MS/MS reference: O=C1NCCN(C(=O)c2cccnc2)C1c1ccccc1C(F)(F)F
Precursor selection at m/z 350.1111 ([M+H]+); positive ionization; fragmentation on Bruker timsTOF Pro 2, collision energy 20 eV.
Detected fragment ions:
106.0291;7 <C6H4NO+>,
149.0715;5 <C8H9N2O+>,
185.0716;6,
205.0783;3,
290.0928;5 <C17H12N3O2+>,
310.0994;100 <C17H13FN3O2+>,
322.1176;4 <C16H15F3N3O+>,
330.1050;5 <C17H14F2N3O2+>,
350.1120;76 <C17H15F3N3O2+>
CCS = 173.9
